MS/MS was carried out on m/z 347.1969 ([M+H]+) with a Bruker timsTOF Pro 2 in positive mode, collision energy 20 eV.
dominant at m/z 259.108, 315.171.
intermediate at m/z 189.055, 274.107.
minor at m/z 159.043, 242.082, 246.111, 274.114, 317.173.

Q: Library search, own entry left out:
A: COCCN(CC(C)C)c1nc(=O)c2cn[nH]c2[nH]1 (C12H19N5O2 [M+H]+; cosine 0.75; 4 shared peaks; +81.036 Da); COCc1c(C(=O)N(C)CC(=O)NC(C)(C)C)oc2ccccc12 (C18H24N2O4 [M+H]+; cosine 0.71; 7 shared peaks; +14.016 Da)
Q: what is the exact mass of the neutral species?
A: 346.1893
Q: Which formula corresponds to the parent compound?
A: C19H26N2O4
Q: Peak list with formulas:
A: 315.171 C18H23N2O3+, 274.107 C15H16NO4+, 259.108 C14H15N2O3+
Q: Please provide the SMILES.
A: c1(C(=O)N(CC)CC(=O)NC(C)(C)C)oc2ccccc2c1COC
